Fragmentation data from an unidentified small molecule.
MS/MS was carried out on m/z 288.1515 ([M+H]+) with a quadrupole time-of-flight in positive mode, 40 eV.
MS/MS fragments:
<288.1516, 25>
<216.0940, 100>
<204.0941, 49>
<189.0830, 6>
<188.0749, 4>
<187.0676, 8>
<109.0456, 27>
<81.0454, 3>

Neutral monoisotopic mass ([M+H]+): 288.1515 - 1.0073 = 287.1442 Da
Mass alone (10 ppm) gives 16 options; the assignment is C16H18FN3O, error +2.9 ppm, RDBE 9.
What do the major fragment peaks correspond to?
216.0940 C12H11FN3+, loss of C4H8O
204.0941 C11H11FN3+, loss of C5H8O
189.0830 C11H10FN2+, loss of C5H9NO
187.0676 C11H8FN2+, loss of C5H11NO
109.0456 C7H6F+, loss of C9H13N3O; fluorobenzyl
Fragment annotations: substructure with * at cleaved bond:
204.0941 *N(*)c1ccnc(Cc2ccc(F)cc2)n1
189.0830 *c1ccnc(Cc2ccc(F)cc2)n1
187.0676 *c1ccnc(Cc2ccc(F)cc2)n1
109.0456 *Cc1ccc(F)cc1
These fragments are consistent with 2-(1-{2-[(4-fluorophenyl)methyl]pyrimidin-4-yl}azetidin-3-yl)ethan-1-ol, C16H18FN3O (C(O)CC1CN(c2ccnc(Cc3ccc(F)cc3)n2)C1).
